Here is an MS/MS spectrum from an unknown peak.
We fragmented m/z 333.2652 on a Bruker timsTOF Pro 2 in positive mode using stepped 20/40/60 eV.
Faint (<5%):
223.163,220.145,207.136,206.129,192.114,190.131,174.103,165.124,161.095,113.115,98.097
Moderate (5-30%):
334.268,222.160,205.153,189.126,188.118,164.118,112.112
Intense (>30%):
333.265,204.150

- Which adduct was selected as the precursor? [M+H]+
- Calculate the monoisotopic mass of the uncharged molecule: 332.2576
- Best-matching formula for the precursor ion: C19H33N4O+
- For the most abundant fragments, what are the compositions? 222.160 C12H20N3O+; 204.150 C12H18N3+; 112.112 C7H14N+
- m/z 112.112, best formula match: C7H14N+
- Product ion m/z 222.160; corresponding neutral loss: C7H13N
- Identify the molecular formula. C19H32N4O
- Total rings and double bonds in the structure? 6
- Present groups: tertiary amine; aniline nitrogen; piperidine; pyrrolidine; pyrimidine
- In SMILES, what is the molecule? CC(C)(C)c1nccc(N2CCC(OCCN3CCCCC3)C2)n1
